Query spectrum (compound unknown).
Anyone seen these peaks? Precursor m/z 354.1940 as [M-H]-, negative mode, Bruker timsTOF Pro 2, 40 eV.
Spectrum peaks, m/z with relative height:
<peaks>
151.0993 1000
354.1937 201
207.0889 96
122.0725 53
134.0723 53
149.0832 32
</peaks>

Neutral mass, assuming [M-H]-: 354.1940 + 1.0073 = 355.2013 Da.
Accurate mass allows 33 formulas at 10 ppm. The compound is C19H25N5O2 (+1.3 ppm, 10 rings plus double bonds).
Annotated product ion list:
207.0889 C9H11N4O2-, loss of C10H13N
151.0993 C7H11N4-, loss of C12H13NO2
149.0832 C7H9N4-, loss of C12H15NO2
134.0723 C7H8N3-, loss of C12H16N2O2
122.0725 C6H8N3-, loss of C13H16N2O2
Cleavage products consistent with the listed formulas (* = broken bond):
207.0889 *OC(*)C(=O)N1CCC(c2nnc[nH]2)CC1
151.0993 *N1CCC(c2nnc[nH]2)CC1
149.0832 *N1CCC(c2nnc[nH]2)CC1
134.0723 *CCC(CC*)c1nnc[nH]1
Thus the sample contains 4-benzyl-2-[4-(4H-1,2,4-triazol-3-yl)piperidine-1-carbonyl]morpholine (C19H25N5O2), drawn as O=C(C1CN(Cc2ccccc2)CCO1)N1CCC(c2nnc[nH]2)CC1.
